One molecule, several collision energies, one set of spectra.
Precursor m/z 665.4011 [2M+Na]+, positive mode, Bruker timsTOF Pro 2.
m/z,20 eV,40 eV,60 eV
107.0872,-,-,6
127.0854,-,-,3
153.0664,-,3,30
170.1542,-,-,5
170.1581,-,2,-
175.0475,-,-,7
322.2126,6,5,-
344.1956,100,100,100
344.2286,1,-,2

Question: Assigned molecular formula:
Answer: C17H27N3O3
Question: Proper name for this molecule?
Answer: N-[2-(3-methyl-1,2-oxazol-5-yl)ethyl]-1-(propan-2-yl)-7-oxa-2-azaspiro[3.5]nonane-2-carboxamide
Question: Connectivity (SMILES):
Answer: Cc1cc(CCNC(=O)N2CC3(CCOCC3)C2C(C)C)on1
